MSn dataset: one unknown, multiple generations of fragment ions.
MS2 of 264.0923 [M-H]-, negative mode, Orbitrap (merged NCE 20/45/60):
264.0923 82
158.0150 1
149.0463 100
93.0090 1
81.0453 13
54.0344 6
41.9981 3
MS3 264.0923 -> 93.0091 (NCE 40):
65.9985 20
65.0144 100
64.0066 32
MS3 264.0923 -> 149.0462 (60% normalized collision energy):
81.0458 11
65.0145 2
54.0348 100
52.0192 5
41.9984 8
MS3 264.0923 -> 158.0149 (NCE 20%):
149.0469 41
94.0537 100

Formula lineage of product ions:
C11H14N5OS- -(C7H13N3S)-> C4HN2O-
Q: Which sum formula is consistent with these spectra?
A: C11H15N5OS
Q: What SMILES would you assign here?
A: CC(C)Cc1nnc(NC(=O)c2ccnn2C)s1
